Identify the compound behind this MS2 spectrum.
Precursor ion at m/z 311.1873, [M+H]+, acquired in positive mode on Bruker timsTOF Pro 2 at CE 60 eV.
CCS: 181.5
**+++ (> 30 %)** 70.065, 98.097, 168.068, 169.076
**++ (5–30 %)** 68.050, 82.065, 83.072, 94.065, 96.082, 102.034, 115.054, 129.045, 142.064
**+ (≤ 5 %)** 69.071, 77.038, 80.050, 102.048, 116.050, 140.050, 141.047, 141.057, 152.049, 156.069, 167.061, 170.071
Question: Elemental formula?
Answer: C18H22N4O
Question: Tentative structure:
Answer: CN1CCC(NC(=O)c2nc3ccccc3nc2C2CC2)CC1
